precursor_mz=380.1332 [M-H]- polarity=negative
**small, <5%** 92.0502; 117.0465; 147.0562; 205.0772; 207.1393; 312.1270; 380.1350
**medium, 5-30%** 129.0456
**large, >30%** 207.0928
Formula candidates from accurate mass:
C14H22ClF6N3 (-0.4 ppm), C20H17F2N5O (+0.9 ppm), C10H23F4N7S2 (+3.2 ppm), C20H20FN5S (-4.9 ppm); 52 CHNOPSFCl formulas within 5 ppm
Which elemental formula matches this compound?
C20H17F2N5O
Which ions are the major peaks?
207.0928 C14H11N2-, 129.0456 C8H5N2-
Suggested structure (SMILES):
Cn1ncc(NC(=O)C(c2ccccc2)n2cnc3ccccc32)c1C(F)F
Instrument:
Orbitrap ID-X
Which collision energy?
NCE 30%
